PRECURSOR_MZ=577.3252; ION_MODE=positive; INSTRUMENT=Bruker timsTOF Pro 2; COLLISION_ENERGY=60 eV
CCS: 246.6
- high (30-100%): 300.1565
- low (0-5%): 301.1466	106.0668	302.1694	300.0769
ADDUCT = [2M+Na]+
FORMULA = C16H23NO3
SMILES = COCCC(=O)N1CC(c2ccccc2)OCC1(C)C
